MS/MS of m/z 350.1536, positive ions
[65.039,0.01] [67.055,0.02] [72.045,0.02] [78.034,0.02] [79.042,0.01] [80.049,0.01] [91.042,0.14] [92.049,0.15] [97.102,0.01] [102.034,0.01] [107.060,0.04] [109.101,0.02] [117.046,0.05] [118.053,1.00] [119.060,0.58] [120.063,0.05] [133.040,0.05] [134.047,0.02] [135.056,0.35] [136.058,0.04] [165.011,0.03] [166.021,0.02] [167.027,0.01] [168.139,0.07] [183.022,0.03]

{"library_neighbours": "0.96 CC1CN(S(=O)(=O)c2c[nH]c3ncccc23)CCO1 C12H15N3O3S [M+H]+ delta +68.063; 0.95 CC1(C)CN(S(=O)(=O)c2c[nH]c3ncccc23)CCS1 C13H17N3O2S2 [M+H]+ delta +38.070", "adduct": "[M+H]+", "candidate_formulas": "C17H23N3O3S (+0.9 ppm), C17H21ClFN5 (-1.8 ppm), C12H24ClN7OS (+3.3 ppm), C11H26Cl2FN5O2 (+4.5 ppm), C12H21F2N7OS (-9.5 ppm); 60 CHNOPSFCl formulas within 10 ppm", "formula": "C17H23N3O3S", "smiles": "O=S(=O)(c1c[nH]c2ncccc12)N1CCOC2(CCCCCC2)C1", "instrument": "Bruker timsTOF Pro 2", "collision_energy": "60 eV", "ccs": "189.5"}
